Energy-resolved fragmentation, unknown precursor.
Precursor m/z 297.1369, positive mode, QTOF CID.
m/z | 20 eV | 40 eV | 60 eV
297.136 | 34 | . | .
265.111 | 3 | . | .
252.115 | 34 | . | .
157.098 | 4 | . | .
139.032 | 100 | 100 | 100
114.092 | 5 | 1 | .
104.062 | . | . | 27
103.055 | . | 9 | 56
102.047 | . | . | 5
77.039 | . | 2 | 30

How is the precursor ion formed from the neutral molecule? [M+H]+
List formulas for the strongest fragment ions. 252.115 C14H19ClNO+, 139.032 C8H8Cl+, 104.062 C8H8+, 103.055 C8H7+, 77.039 C6H5+
Neutral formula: C15H21ClN2O2
SMILES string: COCC1(C(N)=O)CCCN1Cc1ccc(Cl)cc1C
